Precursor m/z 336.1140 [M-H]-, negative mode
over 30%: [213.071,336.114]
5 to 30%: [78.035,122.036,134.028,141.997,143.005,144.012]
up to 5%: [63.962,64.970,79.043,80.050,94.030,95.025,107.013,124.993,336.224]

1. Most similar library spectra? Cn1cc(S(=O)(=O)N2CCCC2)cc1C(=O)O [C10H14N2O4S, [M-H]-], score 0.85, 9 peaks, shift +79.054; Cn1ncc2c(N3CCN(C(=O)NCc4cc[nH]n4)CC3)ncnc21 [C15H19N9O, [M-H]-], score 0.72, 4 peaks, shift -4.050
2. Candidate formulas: C14H19N5O3S (+1.2 ppm), C9H20ClN9OS (+3.8 ppm), C10H19N5O8 (-6.2 ppm), C13H24Cl2F3NO (+7.6 ppm); 60 CHNOPSFCl formulas within 10 ppm
3. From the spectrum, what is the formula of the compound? C14H19N5O3S
4. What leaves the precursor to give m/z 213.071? C5H5N3O
5. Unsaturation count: 8
6. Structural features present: amide, sulfonamide, pyrrolidine, pyrazole
7. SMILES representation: Cn1cc(NC(=O)c2cc(S(=O)(=O)N3CCCC3)cn2C)cn1
8. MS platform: Bruker timsTOF Pro 2
9. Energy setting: stepped 20/40/60 eV
10. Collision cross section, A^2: 184.3
